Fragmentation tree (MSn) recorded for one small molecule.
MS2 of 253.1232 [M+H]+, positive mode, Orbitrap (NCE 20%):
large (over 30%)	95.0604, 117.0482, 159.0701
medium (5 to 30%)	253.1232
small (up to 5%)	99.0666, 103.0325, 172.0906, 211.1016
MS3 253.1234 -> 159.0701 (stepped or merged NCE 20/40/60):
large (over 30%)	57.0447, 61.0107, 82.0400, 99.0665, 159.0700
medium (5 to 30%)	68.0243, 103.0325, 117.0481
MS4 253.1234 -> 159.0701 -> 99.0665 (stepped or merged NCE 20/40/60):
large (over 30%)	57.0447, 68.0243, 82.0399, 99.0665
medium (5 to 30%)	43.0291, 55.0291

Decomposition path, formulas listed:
C10H17N6S+ -(C5H6N2)-> C5H11N4S+ -(C2H4S)-> C3H7N4+
Formula: C10H16N6S
Class: Organoheterocyclic compounds > Azoles > Imidazoles
Smiles: CN=C(NC#N)NCCSCc1nc[nH]c1C
Name: cimetidine
